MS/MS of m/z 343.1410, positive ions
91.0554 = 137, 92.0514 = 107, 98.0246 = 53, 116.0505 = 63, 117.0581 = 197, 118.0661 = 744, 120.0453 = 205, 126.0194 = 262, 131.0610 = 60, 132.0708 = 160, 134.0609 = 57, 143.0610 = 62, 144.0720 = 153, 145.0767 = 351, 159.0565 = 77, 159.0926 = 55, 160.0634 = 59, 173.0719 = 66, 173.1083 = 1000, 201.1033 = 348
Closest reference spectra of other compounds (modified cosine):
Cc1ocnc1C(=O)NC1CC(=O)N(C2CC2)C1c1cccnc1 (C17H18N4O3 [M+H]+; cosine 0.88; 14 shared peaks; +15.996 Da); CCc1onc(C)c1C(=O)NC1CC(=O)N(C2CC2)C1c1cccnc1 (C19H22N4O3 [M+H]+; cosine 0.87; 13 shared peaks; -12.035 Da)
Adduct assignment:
[M+H]+
Neutral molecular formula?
C17H18N4O4
Precursor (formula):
C17H19N4O4+
In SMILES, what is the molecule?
COc1cc(C(=O)NC2CC(=O)N(C3CC3)C2c2cccnc2)on1
Instrument:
Bruker timsTOF Pro 2
Energy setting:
40 eV
Collision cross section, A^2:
189.2
